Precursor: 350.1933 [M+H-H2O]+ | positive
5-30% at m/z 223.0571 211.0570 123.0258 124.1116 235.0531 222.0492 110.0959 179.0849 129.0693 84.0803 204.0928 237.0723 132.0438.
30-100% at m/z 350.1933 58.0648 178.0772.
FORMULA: C23H29NOS
FRAGMENTS: 223.0571 C15H11S+, 178.0772 C14H10+, 58.0648 C3H8N+
DIAGNOSTIC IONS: 58.0648 = dimethyliminium
SMILES: CN(C)CC1CCCCC1C1(O)c2ccccc2CSc2ccccc21
INSTRUMENT: Orbitrap ID-X
COLLISION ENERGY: NCE 20/45/60 merged
